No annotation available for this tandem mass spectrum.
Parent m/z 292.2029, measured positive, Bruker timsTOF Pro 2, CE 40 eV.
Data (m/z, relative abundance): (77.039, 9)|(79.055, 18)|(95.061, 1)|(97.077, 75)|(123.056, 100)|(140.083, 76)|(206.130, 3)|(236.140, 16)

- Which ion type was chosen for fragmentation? [M+H]+
- Neutral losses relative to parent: C4H8 (butene) to 236.140
- Determine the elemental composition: C16H25N3O2
- Predicted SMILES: Cc1nn(C(C)(C)C)c(C)c1C(=O)NC1C=CC(CO)C1
- Chemical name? 1-tert-butyl-N-[(1S,4R)-4-(hydroxymethyl)cyclopent-2-en-1-yl]-3,5-dimethyl-1H-pyrazole-4-carboxamide
